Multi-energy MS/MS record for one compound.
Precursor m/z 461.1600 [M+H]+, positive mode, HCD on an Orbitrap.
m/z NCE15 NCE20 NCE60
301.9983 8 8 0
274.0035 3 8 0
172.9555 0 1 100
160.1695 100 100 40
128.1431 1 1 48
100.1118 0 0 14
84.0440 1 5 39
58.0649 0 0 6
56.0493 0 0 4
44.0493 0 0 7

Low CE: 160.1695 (C9H22NO+) most intense. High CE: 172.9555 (C7H3Cl2O+) most intense.
Fragments	172.9555 C7H3Cl2O+; 160.1695 C9H22NO+; 128.1431 C8H18N+; 100.1118 C6H14N+; 84.0440 C4H6NO+
Formula	C21H30Cl2N2O5
Smiles	OC(=O)CCC(NC(=O)c1ccc(Cl)c(Cl)c1)C(=O)N(CCCCC)CCCOC
Name	Loxiglumide
